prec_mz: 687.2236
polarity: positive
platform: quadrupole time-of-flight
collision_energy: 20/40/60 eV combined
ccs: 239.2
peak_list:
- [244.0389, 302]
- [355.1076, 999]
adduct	[2M+Na]+
formula	C17H17FN2O4
